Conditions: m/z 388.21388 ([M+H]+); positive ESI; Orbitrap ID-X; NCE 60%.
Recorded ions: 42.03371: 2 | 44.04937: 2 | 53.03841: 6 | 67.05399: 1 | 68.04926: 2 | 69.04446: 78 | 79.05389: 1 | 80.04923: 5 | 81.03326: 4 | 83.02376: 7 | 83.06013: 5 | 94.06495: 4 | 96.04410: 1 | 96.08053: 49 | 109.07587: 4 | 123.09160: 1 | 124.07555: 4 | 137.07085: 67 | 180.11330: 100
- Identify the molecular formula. C20H26FN5O2
- SMILES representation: Cc1noc(C2CCN(CC(=O)N3CCN(c4ccccc4F)CC3)CC2)n1
